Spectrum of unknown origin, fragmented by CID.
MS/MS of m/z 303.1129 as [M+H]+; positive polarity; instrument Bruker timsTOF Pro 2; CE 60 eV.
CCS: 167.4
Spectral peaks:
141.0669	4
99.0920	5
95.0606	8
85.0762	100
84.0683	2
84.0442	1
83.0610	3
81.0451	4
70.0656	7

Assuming [M+H]+, what neutral mass results? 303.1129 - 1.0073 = 302.1056 Da.
formula_candidates=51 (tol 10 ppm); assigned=C11H18N4O4S; error=+2.5 ppm; rdbe=5
Candidate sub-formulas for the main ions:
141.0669 C6H9N2O2+, loss of C5H10N2O2S
99.0920 C5H11N2+, loss of C6H8N2O4S
95.0606 C5H7N2+, loss of C6H12N2O4S
85.0762 C4H9N2+, loss of C7H10N2O4S
81.0451 C4H5N2+, loss of C7H14N2O4S
70.0656 C4H8N+, loss of C7H11N3O4S
Spectrum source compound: CC1CNCCN1S(=O)(=O)c1cn(C)c(=O)n(C)c1=O, C11H18N4O4S.
